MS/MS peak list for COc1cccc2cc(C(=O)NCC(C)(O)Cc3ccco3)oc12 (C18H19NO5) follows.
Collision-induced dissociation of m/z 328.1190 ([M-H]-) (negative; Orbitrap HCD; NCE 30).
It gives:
strong (>30%): 98.0242 [C4H4NO2-] 246.0771 [C13H12NO4-]
medium (5-30%): 41.9980 [CNO-] 70.0292 [C3H4NO-] 81.0340 [C5H5O-] 147.0447 [C9H7O2-]
weak (<5%): 310.1081 [C18H16NO4-]
